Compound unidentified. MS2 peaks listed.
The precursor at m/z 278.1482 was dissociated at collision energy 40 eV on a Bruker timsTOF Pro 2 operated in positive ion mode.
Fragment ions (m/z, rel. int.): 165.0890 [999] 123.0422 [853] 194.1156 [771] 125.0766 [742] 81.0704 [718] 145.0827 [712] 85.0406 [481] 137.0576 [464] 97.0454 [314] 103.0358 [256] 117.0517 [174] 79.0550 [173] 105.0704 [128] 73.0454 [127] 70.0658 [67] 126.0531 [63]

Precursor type [M+H]+; M(neutral) = 278.1482 - 1.0073 = 277.1409 Da.
How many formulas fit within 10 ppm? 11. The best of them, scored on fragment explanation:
C12H18F3N3O +2.6 ppm, 93%
C10H15N9O +3.5 ppm, 70%
C12H21F2N3S -5.4 ppm, 48%
C15H17F2N3 +6.7 ppm, 48%
Assigning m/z 125.0766 as C8H10F+ works for C12H18F3N3O; the same peak has no subformula in C10H15N9O.
C12H18F3N3O (+2.6 ppm, RDBE 4) gives the best fit to the product ions.
Assigned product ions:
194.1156 C9H15F3N+, loss of C3H4N2O
165.0890 C8H12F3+, loss of C4H7N3O
145.0827 C8H11F2+, loss of C4H8FN3O
125.0766 C8H10F+, loss of C4H9F2N3O
123.0422 C5H6F3+, loss of C7H13N3O
85.0406 C3H5N2O+, loss of C9H14F3N
81.0704 C6H9+, loss of C6H10F3N3O
What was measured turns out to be Cc1noc(CNC2CCCCC2CC(F)(F)F)n1, i.e. C12H18F3N3O.
